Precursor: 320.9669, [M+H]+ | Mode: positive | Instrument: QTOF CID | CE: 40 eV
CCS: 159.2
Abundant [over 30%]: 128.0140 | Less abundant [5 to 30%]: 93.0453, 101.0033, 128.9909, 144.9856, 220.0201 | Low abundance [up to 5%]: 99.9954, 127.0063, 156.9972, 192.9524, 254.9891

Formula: C11H7Cl2FN2O2S
Name: 2-chloro-N-(3-chloropyridin-2-yl)-4-fluorobenzene-1-sulfonamide
Smiles: O=S(=O)(Nc1ncccc1Cl)c1ccc(F)cc1Cl
